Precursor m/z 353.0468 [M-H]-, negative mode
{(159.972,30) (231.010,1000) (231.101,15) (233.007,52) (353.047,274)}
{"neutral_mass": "354.0538", "formula": "C16H16Cl2N2O3", "smiles": "CN(CC(=O)Nc1ccc(Cl)c(Cl)c1)C(=O)CCc1ccco1", "name": "N-{[(3,4-dichlorophenyl)carbamoyl]methyl}-3-(furan-2-yl)-N-methylpropanamide", "instrument": "Bruker timsTOF Pro 2", "collision_energy": "20 eV", "ccs": "183.2"}
